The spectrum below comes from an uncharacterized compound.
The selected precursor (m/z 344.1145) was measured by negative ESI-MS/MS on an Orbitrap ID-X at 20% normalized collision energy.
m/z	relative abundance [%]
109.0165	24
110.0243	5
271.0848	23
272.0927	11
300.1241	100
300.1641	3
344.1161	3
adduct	[M-H]-
neutral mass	345.1212
precursor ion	C18H18NO6-
fragments	300.1241 C17H18NO4-; 272.0927 C15H14NO4-; 271.0848 C15H13NO4-; 110.0243 C5H4NO2-; 109.0165 C5H3NO2-
neutral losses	CO2 (carbon dioxide) to 300.1241
formula	C18H19NO6
rdbe	10
groups	carboxylic acid, amide, benzene ring, furan
smiles	CCOc1cc2c(cc1CNC(=O)c1ccc(C(=O)O)o1)OC(C)C2
